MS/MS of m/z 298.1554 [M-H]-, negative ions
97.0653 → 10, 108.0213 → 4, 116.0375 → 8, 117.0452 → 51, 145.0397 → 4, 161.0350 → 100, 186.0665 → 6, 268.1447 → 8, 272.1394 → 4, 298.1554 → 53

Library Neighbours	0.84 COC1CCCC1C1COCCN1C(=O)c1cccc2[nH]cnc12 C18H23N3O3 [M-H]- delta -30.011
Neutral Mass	299.1634
Formula	C17H21N3O2
Fragments	268.1447 C16H18N3O-; 117.0452 C7H5N2-; 97.0653 C6H9O-
Smiles	O=C(c1cccc2[nH]cnc12)N1CCOCC2(CCCC2)C1
Name	10-(1H-1,3-benzodiazole-4-carbonyl)-7-oxa-10-azaspiro[4.6]undecane
Instrument	Orbitrap ID-X
Collision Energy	NCE 45%
